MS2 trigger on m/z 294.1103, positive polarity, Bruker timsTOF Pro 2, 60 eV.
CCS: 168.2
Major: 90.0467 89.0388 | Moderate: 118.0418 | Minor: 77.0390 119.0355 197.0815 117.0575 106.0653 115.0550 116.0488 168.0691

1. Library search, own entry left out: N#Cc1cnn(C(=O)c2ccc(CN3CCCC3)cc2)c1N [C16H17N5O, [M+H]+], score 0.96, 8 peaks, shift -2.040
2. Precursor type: [M+H]+
3. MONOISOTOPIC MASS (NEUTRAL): 293.1025
4. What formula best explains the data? C14H11N7O
5. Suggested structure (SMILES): N#Cc1cnn(C(=O)c2ccc(Cn3cncn3)cc2)c1N
